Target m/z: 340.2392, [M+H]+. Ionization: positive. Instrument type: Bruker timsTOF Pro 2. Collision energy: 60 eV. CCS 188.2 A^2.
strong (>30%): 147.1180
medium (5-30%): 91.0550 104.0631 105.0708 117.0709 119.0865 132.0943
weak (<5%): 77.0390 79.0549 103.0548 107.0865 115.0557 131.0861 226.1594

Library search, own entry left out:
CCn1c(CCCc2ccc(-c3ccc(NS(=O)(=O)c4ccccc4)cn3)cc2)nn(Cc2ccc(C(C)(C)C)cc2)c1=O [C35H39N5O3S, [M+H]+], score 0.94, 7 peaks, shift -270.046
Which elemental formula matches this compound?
C21H29N3O
The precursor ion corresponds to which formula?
C21H30N3O+
Identify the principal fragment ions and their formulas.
147.1180 C11H15+, 132.0943 C10H12+, 119.0865 C9H11+, 117.0709 C9H9+, 104.0631 C8H8+, 91.0550 C7H7+
To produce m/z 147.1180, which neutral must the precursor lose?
C10H15N3O
Motif-indicating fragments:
91.0550 = benzyl/tropylium
Substructures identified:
tertiary amine; benzene ring; pyrrolidine
2D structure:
CCc1nnc(C23CCC2CCN3Cc2cccc(C(C)(C)C)c2)o1
